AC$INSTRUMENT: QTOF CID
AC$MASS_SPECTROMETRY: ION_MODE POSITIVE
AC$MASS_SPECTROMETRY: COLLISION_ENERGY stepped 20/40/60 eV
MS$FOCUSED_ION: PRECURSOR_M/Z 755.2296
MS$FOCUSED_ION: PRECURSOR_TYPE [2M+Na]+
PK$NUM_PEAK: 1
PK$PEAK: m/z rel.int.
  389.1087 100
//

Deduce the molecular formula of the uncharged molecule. C18H17F3N2O3.
